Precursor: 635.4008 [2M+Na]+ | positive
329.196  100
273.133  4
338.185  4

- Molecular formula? C16H26N4O2
- Which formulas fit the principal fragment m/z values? 273.133 C12H18N4NaO2+
- Groups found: amide, pyrazole
- In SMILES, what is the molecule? CC(C)N(CC(N)=O)C(=O)c1cc(C2CC2)n(C(C)(C)C)n1
- Which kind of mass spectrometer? Bruker timsTOF Pro 2
- Which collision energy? stepped 20/40/60 eV
- CCS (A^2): 253.6
